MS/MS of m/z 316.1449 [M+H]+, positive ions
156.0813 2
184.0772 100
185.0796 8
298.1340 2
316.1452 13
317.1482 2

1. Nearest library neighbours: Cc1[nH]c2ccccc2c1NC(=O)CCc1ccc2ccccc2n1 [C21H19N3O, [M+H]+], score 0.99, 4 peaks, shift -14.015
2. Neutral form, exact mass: 315.1372
3. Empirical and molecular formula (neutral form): C20H17N3O
4. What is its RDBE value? 14
5. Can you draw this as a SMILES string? O=C(CCc1ccc2ccccc2n1)Nc1cccc2cc[nH]c12
6. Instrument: Bruker timsTOF Pro 2
7. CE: 20 eV
8. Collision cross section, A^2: 178.1
